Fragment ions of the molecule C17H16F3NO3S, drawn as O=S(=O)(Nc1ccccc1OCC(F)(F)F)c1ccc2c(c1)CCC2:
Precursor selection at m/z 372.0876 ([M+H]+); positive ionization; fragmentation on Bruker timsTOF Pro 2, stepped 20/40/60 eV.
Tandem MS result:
80.0500: 22 "C5H6N+"
91.0547: 4 "C7H7+"
108.0450: 57
115.0548: 9 "C9H7+"
117.0705: 16
181.0324: 8
191.0561: 100
CCS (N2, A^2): 173.2
